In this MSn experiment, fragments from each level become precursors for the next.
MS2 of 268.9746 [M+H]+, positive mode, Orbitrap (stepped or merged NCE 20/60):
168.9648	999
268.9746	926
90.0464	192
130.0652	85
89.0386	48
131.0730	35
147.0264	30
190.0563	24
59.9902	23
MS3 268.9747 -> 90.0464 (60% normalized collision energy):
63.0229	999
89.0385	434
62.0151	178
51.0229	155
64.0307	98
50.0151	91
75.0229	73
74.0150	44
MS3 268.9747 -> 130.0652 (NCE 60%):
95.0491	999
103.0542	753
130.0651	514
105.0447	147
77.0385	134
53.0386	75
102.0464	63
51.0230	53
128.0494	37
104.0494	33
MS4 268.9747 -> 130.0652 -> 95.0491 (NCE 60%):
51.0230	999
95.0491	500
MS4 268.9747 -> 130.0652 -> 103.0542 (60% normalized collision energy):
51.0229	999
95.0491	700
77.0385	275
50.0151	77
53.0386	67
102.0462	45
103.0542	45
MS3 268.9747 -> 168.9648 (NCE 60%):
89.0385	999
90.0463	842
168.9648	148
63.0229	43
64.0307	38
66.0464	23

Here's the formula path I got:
C10H10BrN2S+ -(C3H4BrN2S)-> C7H6+
C10H10BrN2S+ -(C3H4N2S)-> C7H6Br+
Question: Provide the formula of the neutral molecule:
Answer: C10H9BrN2S
Question: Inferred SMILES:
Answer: Nc1ncc(Cc2ccc(Br)cc2)s1
